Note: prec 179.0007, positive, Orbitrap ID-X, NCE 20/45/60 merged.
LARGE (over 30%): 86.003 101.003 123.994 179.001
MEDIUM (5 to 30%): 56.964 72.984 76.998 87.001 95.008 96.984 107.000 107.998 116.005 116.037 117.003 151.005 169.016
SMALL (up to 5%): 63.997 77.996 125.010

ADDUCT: [M+H-H2O]+
FORMULA: C8H5ClN2O2
SMILES: O=C(O)c1ncn2cc(Cl)ccc12
NAME: 6-Chloroimidazo[1,5-a]pyridine-1-carboxylic acid
